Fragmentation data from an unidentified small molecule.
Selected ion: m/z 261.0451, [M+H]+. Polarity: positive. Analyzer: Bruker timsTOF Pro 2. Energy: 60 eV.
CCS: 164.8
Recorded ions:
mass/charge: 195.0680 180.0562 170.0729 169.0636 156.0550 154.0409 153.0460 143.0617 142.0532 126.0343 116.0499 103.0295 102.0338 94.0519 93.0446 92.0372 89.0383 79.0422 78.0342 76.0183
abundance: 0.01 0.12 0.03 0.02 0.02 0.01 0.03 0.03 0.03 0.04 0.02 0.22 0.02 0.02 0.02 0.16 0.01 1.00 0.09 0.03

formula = C11H8N4O2S
name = N-(4-cyanopyridin-2-yl)pyridine-3-sulfonamide
smiles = N#Cc1ccnc(NS(=O)(=O)c2cccnc2)c1
